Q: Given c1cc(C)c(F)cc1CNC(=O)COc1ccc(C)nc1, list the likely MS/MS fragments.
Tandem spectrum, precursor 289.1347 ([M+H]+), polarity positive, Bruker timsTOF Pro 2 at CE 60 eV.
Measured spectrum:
77.039:6 80.050:5 82.066:9 92.050:3 94.029:8 103.055:9 110.060:100 123.061:28
